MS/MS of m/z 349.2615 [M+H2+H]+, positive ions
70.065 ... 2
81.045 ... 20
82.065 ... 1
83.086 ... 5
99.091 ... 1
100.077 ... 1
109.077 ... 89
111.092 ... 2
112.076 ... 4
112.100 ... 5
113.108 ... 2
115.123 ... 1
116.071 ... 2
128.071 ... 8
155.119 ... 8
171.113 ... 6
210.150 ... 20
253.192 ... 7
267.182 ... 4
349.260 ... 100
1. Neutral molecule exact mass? 346.2402
2. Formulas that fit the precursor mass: C17H35N2O3P (+0.1 ppm), C18H35ClN2O2 (-0.4 ppm), C16H34N4O2S (-4.8 ppm), C9H28F2N10O2 (+6.1 ppm), C14H30F4N4O (+8.7 ppm); 16 CHNOPSFCl formulas within 10 ppm
3. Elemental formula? C16H34N4O2S
4. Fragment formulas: 109.077 C6H9N2+; 83.086 C6H11+; 81.045 C4H5N2+
5. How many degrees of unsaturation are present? 2
6. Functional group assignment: tertiary amine; sulfonamide; piperidine; piperazine
7. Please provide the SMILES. CCS(=O)(=O)NCCCN1CCN(C2CCN(C)CC2)C(C)C1
8. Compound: N-{3-[3-methyl-4-(1-methylpiperidin-4-yl)piperazin-1-yl]propyl}ethane-1-sulfonamide
9. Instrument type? Bruker timsTOF Pro 2
10. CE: stepped 20/40/60 eV
11. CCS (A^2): 186.1
